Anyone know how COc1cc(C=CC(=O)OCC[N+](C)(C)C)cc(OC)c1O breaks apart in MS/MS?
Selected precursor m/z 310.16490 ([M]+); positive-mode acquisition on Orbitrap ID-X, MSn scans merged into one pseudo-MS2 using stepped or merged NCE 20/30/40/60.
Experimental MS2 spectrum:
```
65.03850 | 5%
91.05412 | 28% C7H7+
118.04121 | 2% C8H6O+
119.04904 | 18% C8H7O+
132.02047 | 2%
135.04394 | 2% C8H7O2+
147.04395 | 15% C9H7O2+
149.02323 | 2%
163.03886 | 2% C9H7O3+
164.04672 | 3% C9H8O3+
175.03899 | 30% C10H7O3+
207.06525 | 13% C11H11O4+
251.09133 | 100% C13H15O5+
310.16505 | 5% C16H24NO5+
```
